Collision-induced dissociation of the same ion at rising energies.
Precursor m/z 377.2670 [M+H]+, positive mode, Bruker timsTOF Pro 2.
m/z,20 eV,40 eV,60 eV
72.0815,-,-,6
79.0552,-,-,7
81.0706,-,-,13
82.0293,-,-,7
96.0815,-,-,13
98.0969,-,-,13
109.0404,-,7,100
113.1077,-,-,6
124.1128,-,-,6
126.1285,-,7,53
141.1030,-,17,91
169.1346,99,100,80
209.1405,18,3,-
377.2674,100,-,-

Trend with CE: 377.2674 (C19H33N6O2+) dominant early, 109.0404 (C5H5N2O+) dominant late.
1. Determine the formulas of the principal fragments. 209.1405 C10H17N4O+; 169.1346 C9H17N2O+; 141.1030 C7H13N2O+; 126.1285 C8H16N+; 109.0404 C5H5N2O+; 98.0969 C6H12N+; 96.0815 C6H10N+; 81.0706 C6H9+
2. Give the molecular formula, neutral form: C19H32N6O2
3. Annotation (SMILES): CCN1CCCCC1CNC(=O)N1CCC(NC(=O)c2cnn(C)c2)CC1
